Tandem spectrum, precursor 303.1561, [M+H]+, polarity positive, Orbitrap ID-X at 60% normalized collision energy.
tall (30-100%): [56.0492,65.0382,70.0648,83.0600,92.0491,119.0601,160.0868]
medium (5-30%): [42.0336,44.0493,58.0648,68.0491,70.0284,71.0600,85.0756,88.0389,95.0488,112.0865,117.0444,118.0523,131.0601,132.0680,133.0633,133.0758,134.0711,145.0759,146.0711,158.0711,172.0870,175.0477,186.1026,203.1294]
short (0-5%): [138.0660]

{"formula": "C14H18N6O2", "groups": "carbamate, benzene ring, piperazine", "smiles": "CCOC(=O)N1CCN(c2nnnn2-c2ccccc2)CC1", "name": "ethyl 4-(1-phenyl-1H-tetraazol-5-yl)-1-piperazinecarboxylate"}
